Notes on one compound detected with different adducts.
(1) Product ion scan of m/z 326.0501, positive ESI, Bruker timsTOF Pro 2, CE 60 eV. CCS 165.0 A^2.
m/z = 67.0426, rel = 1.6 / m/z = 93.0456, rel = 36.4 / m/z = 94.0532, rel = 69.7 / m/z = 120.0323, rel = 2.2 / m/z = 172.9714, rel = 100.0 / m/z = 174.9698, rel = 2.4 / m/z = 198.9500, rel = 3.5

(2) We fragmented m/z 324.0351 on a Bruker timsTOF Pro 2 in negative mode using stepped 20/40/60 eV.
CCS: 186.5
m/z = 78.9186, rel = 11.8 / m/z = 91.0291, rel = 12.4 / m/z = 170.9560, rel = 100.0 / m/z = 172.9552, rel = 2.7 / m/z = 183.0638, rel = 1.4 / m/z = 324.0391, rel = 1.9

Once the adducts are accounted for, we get 325.0428 from 326.0501 as [M+H]+; 325.0424 from 324.0351 as [M-H]-.
1. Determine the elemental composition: C13H16BrN3O2
2. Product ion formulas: from the [M+H]+ precursor, 198.9500 C6H4BrN2O+, 172.9714 C5H6BrN2+, 94.0532 C5H6N2+, 93.0456 C5H5N2+
3. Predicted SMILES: CC1(C)OCC2CC21NC(=O)Nc1ccncc1Br
4. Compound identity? 1-(3-bromopyridin-4-yl)-3-{2,2-dimethyl-3-oxabicyclo[3.1.0]hexan-1-yl}urea
